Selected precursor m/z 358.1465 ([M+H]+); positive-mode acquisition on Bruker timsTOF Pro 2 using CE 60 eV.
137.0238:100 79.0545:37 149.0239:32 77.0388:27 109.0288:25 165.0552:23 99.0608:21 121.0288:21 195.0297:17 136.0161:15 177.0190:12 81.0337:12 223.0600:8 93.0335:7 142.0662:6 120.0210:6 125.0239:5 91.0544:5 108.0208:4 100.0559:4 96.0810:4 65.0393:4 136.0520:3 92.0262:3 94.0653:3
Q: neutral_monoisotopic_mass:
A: 357.1388
Q: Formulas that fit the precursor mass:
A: C17H21F2NO5 (+1.2 ppm), C15H23F4NO2S (+1.8 ppm), C16H22F2N3O2P (-7.1 ppm), C10H22Cl2FN9 (+9.2 ppm); 68 CHNOPSFCl formulas within 10 ppm
Q: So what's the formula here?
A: C17H21F2NO5
Q: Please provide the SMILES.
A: CCOc1cc(C(=O)N2CCCC(F)(F)CC2)ccc1OCC(=O)O
Q: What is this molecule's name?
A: 2-[4-(4,4-difluoroazepane-1-carbonyl)-2-ethoxyphenoxy]acetic acid
